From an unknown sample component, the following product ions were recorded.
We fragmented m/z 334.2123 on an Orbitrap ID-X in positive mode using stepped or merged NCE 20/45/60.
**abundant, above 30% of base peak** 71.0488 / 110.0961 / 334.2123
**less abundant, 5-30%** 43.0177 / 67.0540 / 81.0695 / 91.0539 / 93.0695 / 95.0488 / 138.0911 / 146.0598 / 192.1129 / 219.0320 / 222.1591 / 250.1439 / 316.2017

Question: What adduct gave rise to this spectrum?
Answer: [M+H]+
Question: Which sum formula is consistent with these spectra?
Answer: C18H27N3O3
Question: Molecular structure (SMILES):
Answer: CC(C)c1noc(C23CCCC2CN(CC2(CC(=O)O)CC2)C3)n1
